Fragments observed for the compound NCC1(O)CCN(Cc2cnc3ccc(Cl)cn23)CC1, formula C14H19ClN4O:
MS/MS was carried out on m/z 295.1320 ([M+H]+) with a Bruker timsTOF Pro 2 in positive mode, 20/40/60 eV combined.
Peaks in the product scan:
ABUNDANT, > 30 % | 165.0219 [C8H6ClN2+]
LESS ABUNDANT, 5–30 % | 96.0813 [C6H10N+],108.0814 [C7H10N+],111.9948,143.1180 [C7H15N2O+],153.0217 [C7H6ClN2+]
LOW ABUNDANCE, ≤ 5 % | 82.0650 [C5H8N+],94.0659 [C6H8N+],106.0658 [C7H8N+],125.1080 [C7H13N2+],126.0917 [C7H12NO+],295.1330 [C14H20ClN4O+]
